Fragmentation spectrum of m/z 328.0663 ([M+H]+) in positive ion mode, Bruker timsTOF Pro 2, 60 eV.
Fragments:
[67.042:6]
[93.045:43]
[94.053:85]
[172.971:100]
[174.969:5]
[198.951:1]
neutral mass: 327.0582
formula: C13H18BrN3O2
rdbe: 6
groups: urea; pyridine; aryl bromide
smiles: CC1(C)CC(NC(=O)Nc2ccncc2Br)CCO1
